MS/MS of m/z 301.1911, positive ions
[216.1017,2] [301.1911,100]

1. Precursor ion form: [M+H]+
2. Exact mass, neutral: 300.1838
3. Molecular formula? C18H24N2O2
4. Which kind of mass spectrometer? Orbitrap ID-X
5. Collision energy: NCE 20
